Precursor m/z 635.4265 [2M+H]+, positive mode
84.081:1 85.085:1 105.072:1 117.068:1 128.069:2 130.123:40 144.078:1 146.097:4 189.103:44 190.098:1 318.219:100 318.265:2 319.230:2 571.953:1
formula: C18H27N3O2
fragments: 318.219 C18H28N3O2+, 189.103 C11H13N2O+, 146.097 C10H12N+, 130.123 C7H16NO+
smiles: CCOC1CCN(C(=O)NCC2Cc3ccccc3CN2)CC1
instrument: Bruker timsTOF Pro 2
collision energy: 20/40/60 eV combined
ccs: 258.7
